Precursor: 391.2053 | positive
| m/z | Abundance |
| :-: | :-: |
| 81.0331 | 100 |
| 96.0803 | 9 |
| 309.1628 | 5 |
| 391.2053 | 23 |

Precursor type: [M+H]+
Formulas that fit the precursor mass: C21H30N2O3S (+0.8 ppm), C16H33F3N2OS2 (-1.6 ppm), C11H31N6O7P (-3.0 ppm), C14H24F6N6 (+3.5 ppm), C18H28F2N2O5 (+3.6 ppm); 43 CHNOPSFCl formulas within 5 ppm
What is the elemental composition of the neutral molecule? C21H30N2O3S
IHD? 8
Propose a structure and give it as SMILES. c1coc(CN2CCC(CNS(=O)(=O)c3c(C)c(C)cc(C)c3C)CC2)c1
Which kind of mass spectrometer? Orbitrap ID-X
CE: 30% (normalized)
